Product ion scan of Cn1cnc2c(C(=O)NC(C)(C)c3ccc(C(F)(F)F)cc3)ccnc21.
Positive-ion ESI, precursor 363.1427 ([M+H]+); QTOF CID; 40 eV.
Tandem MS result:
major, >30%: 159.042,160.051 [C8H6N3O+]
moderate, 5-30%: 132.056 [C7H6N3+],177.077 [C8H9N4O+],187.073 [C10H10F3+]
minor, <5%: 178.065
